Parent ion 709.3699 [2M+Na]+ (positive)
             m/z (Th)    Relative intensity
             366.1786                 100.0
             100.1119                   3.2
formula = C19H25N3O3
precursor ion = C38H50N6NaO6+
fragments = 366.1786 C19H25N3NaO3+; 100.1119 C6H14N+
smiles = CC(OC(=O)c1cnn(-c2ccccc2)c1)C(=O)N(C(C)C)C(C)C
instrument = Bruker timsTOF Pro 2
collision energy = stepped 20/40/60 eV
ccs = 270.4
